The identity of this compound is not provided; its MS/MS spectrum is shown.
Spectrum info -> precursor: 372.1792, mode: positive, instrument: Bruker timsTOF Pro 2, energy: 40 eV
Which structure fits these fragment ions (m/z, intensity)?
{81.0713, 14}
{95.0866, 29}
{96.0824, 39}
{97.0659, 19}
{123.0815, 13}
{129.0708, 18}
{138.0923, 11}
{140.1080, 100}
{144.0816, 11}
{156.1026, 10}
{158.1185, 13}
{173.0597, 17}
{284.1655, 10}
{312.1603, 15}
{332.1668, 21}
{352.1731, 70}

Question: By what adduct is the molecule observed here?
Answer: [M+H]+
Question: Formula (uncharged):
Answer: C19H24F3NO3
Question: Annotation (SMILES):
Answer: CC(CC(=O)N1CCCC(CCC(=O)O)C1)c1ccccc1C(F)(F)F
Question: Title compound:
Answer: 3-(1-{3-[2-(trifluoromethyl)phenyl]butanoyl}piperidin-3-yl)propanoic acid
